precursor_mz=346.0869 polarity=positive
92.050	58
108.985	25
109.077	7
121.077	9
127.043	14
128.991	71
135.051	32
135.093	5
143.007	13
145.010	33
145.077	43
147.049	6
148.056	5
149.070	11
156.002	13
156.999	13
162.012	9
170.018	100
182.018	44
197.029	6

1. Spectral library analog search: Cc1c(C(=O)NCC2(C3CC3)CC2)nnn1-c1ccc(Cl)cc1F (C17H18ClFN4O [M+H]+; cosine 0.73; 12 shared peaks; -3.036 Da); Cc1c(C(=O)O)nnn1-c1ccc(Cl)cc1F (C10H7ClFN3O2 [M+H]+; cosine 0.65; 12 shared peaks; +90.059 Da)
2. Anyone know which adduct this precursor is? [M+H]+
3. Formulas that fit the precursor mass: C17H11N7S (-0.1 ppm), C16H13ClFN5O (+1.0 ppm), C21H12FNO3 (-1.4 ppm); 90 CHNOPSFCl formulas within 10 ppm
4. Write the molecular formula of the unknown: C16H13ClFN5O
5. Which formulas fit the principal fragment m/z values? 128.991 C6H3ClF+
6. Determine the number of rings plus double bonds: 12
7. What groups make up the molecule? amide; benzene ring; pyridine; aryl fluoride; aryl chloride
8. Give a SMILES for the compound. Cc1ccnc(NC(=O)c2nnn(-c3ccc(Cl)cc3F)c2C)c1
9. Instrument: Bruker timsTOF Pro 2
10. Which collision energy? 60 eV
11. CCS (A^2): 181.6
